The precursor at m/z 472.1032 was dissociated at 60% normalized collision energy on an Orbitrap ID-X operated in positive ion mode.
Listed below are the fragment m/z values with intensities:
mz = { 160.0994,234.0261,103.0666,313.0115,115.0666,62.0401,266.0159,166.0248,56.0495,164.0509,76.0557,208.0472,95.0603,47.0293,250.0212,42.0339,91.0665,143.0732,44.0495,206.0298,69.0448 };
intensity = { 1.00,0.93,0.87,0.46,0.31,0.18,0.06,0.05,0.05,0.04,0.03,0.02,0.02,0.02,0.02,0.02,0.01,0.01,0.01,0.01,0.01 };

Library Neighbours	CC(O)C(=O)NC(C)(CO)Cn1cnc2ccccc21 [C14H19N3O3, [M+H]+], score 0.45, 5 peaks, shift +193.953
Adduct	[M+H]+
Neutral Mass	471.0959
Candidate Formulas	C17H19F2N7O3S2 (+0.1 ppm), C19H23ClFN5O2S2 (-1.4 ppm), C21H18ClF4N3O3 (-2.9 ppm); 184 CHNOPSFCl formulas within 5 ppm
Formula	C17H19F2N7O3S2
Precursor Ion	C17H20F2N7O3S2+
Name	NVP-QAV-572
Smiles	Cc1nc(NC(=O)NCCc2nnn(CCF)n2)sc1-c1ccc(S(C)(=O)=O)c(F)c1
